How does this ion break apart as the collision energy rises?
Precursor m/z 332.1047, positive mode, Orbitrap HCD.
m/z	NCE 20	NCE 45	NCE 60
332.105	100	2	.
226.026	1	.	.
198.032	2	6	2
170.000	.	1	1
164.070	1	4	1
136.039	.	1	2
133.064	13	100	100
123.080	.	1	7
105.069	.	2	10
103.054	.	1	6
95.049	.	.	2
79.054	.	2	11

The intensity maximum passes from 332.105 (C18H19ClNO3+) at low energy to 133.064 (C9H9O+) at high energy.
1. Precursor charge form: [M+H]+
2. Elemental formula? C18H18ClNO3
3. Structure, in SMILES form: CCc1ccc(C(=O)Nc2cc3c(cc2Cl)OCCCO3)cc1
